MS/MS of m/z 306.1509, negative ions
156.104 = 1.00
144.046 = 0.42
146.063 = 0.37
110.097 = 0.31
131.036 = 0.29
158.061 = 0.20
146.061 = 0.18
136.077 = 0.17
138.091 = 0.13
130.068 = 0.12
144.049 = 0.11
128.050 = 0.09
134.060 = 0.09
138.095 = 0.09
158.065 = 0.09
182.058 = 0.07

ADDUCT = [M-H]-
FORMULA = C17H22FNO3
FRAGMENTS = 158.061 C10H8NO-, 156.104 C8H14NO2-, 144.046 C9H6NO-, 131.036 C8H5NO-, 110.097 C7H12N-
RDBE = 7
SMILES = CC(C(=O)N1CCCCC1CCC(=O)O)c1ccccc1F
INSTRUMENT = Bruker timsTOF Pro 2
COLLISION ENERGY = 60 eV
CCS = 172.6
